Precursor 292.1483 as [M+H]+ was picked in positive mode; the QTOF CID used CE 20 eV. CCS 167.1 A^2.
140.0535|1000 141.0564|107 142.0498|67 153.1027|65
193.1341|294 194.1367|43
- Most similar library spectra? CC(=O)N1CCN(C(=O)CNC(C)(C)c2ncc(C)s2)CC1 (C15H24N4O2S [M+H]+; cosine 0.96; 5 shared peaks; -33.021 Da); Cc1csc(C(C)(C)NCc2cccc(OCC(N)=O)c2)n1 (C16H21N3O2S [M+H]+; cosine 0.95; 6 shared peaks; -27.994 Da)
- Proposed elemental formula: C15H21N3OS
- Which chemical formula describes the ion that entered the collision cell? C15H22N3OS+
- Assign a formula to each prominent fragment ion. 193.1341 C11H17N2O+; 153.1027 C8H13N2O+; 140.0535 C7H10NS+
- Ring/double-bond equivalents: 7
- SMILES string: Cc1csc(C(C)(C)NCc2noc3c2CCCC3)n1
